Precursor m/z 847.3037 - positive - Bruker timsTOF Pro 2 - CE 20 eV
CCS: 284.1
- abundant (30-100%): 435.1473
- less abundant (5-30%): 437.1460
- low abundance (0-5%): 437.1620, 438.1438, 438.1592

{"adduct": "[2M+Na]+", "formula": "C21H24N4O3S"}
